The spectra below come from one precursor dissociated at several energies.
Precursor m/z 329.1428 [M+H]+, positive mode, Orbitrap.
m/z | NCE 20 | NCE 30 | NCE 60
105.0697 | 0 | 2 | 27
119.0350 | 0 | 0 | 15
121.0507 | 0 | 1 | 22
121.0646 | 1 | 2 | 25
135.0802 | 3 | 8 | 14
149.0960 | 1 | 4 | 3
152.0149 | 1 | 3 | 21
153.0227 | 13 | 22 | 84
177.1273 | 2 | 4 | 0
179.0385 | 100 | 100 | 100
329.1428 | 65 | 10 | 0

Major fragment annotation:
179.0385 C7H7N4S+; 153.0227 C5H5N4S+; 152.0149 C5H4N4S+; 135.0802 C9H11O+; 121.0646 C8H9O+; 121.0507 C5H5N4+; 119.0350 C5H3N4+; 105.0697 C8H9+
Write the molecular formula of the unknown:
C17H20N4OS
Compound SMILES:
Cc1ccc(C(C)C)c(OCCSc2ncnc3nc[nH]c23)c1
